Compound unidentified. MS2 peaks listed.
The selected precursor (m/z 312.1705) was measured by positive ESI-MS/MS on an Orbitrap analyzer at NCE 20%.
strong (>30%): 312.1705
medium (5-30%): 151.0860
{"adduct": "[M+H]+", "neutral_mass": "311.1634", "precursor_ion": "C18H22N3O2+", "fragments": "151.0860 C8H11N2O+", "formula": "C18H21N3O2", "rdbe": "10", "groups": "amide; benzene ring; pyrimidine", "name": "N-(2,3-dimethylphenyl)-2-(4-oxo-3,4,5,6,7,8-hexahydroquinazolin-3-yl)acetamide", "smiles": "Cc1cccc(NC(=O)Cn2cnc3c(c2=O)CCCC3)c1C"}
